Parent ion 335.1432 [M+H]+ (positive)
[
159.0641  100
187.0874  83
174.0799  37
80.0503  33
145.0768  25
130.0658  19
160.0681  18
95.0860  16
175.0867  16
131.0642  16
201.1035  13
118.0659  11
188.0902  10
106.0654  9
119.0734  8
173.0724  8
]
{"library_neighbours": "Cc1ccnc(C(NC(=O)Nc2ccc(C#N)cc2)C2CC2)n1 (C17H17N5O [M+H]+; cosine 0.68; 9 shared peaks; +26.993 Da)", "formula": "C17H22N2O3S", "fragments": "187.0874 C11H11N2O+, 174.0799 C10H10N2O+, 145.0768 C9H9N2+, 130.0658 C9H8N+, 95.0860 C7H11+", "smiles": "CC(Nc1ccc2nc(C3CC3)oc2c1)C1CCS(=O)(=O)CC1", "instrument": "Bruker timsTOF Pro 2", "collision_energy": "60 eV", "ccs": "189.3"}
